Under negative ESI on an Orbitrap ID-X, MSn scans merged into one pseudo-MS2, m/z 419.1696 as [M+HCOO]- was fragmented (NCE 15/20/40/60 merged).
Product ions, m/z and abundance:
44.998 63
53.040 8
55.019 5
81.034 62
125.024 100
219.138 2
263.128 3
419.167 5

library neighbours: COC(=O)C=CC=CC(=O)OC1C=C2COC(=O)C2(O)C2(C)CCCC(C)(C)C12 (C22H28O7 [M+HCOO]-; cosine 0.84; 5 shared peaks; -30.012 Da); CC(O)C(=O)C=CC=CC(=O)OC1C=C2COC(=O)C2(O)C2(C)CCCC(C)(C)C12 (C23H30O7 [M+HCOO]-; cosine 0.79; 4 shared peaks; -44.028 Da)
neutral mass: 374.1729
formula: C21H26O6
smiles: CC1(C)CCCC2(C)C1C(OC(=O)C=CC=CC=O)C=C1COC(=O)C12O
name: Ustusolate e
